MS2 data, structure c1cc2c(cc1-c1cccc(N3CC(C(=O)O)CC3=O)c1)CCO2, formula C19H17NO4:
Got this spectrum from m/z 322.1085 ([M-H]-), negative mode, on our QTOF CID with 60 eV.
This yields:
#mz  Rel. Int. [%]
264.102  3.9
236.072  24.8
210.093  100.0
209.084  45.7
208.074  6.8
182.061  2.9
143.051  2.4
119.049  7.7
99.009  32.1
